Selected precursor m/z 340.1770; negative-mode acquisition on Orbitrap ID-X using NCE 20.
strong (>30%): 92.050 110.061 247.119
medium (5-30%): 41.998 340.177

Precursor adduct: [M-H]-. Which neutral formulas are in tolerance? C18H23N5O2 (-2.6 ppm), C11H28FN7S2 (+3.3 ppm), C10H25ClFN9O (-3.5 ppm), C12H28ClN5O4 (+3.8 ppm), C16H22F3N5 (+4.5 ppm); 16 CHNOPSFCl formulas within 5 ppm. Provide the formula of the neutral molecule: C18H23N5O2. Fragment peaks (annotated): 247.119 C12H15N4O2-; 110.061 C6H8NO-; 92.050 C6H6N-; 41.998 CNO-. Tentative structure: CN(C(=O)C1CCCN(C(=O)Nc2ccccc2)C1)c1cnn(C)c1.
